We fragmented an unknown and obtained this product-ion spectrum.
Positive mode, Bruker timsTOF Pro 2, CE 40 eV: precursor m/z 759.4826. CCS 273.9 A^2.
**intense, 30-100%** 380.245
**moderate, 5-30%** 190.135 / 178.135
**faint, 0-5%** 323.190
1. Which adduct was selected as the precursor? [2M+H]+
2. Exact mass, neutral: 379.2372
3. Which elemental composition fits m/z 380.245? C22H30N5O+
4. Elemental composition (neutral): C22H29N5O
5. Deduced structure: Cc1ccc2c(c1)CCN(C(=O)NCc1ccc(N3CCN(C)CC3)nc1)C2
6. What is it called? 6-methyl-N-{[6-(4-methylpiperazin-1-yl)pyridin-3-yl]methyl}-1,2,3,4-tetrahydroisoquinoline-2-carboxamide
